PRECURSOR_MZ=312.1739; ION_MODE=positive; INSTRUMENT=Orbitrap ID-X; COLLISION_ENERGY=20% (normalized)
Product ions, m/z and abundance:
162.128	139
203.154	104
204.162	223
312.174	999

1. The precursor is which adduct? [M+H]+
2. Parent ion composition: C15H26N3O2S+
3. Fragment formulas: 204.162 C13H20N2+; 203.154 C13H19N2+; 162.128 C11H16N+
4. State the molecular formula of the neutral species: C15H25N3O2S
5. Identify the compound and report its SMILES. Cc1cc(C)c(N2CCN(S(=O)(=O)N(C)C)CC2)c(C)c1
6. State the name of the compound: 4-mesityl-N,N-dimethyl-1-piperazinesulfonamide
